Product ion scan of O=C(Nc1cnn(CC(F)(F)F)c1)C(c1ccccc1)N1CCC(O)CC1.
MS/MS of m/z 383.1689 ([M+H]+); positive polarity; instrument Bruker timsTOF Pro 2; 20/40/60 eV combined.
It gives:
+++ [30-100%]: 176.0442; 190.1238; 254.0911; 383.1705
++ [5-30%]: 91.0551; 102.0923; 282.0858
+ [0-5%]: 110.0220
CCS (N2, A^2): 182.4
